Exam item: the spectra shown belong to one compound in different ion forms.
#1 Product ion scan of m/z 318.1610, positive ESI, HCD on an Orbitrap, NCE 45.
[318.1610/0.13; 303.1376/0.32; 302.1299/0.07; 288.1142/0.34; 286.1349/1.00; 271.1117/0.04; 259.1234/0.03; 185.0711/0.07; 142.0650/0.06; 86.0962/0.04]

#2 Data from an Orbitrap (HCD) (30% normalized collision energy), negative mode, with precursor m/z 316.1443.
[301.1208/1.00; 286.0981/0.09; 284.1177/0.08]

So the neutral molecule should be 317.1537 from 318.1610 as [M+H]+, 317.1516 from 316.1443 as [M-H]-.
Which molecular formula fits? C20H19N3O. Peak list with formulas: from the [M+H]+ precursor, 303.1376 C19H17N3O+, 302.1299 C19H16N3O+, 288.1142 C18H14N3O+, 286.1349 C19H16N3+. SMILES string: c1(C=c2[nH]c(=C3C=c4ccccc4=N3)cc2OC)[nH]c(C)cc1C. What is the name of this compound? Obatoclax.
